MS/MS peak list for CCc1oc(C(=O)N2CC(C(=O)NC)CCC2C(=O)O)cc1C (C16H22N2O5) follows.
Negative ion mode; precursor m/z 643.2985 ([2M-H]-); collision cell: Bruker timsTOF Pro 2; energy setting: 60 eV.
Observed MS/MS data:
30-100% at m/z 141.104,277.157,321.146.
5-30% at m/z 109.066,135.045,152.073,220.134,221.130.
CCS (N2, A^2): 245.6
